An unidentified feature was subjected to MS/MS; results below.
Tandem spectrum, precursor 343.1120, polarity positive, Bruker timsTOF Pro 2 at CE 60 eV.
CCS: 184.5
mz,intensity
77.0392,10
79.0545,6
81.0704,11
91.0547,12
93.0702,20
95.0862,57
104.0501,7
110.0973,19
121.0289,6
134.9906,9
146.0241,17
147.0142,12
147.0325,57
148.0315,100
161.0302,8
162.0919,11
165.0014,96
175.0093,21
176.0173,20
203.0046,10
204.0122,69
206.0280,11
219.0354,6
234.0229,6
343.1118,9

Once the [M+H]+ adduct is accounted for, M = 343.1120 - 1.0073 = 342.1047 Da.
Q: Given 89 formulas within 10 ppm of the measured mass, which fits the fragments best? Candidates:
C18H18N2O3S +2.7 ppm, 100%
C14H17F2N4O2P -2.9 ppm, 87%
C10H14N8O6 +3.2 ppm, 82%
The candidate C18H18N2O3S wins on explained fragment intensity; error +2.7 ppm, RDBE 11.
Reading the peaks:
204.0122 C10H6NO2S+, loss of C8H13NO
176.0173 C9H6NOS+, loss of C9H13NO2
175.0093 C9H5NOS+, loss of C9H14NO2
95.0862 C7H11+, loss of C11H8N2O3S
93.0702 C7H9+, loss of C11H10N2O3S
Hence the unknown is O=C(c1cnc(-c2ccc3c(c2)OCO3)s1)N1CC2CCCC2C1, corresponding to C18H18N2O3S.
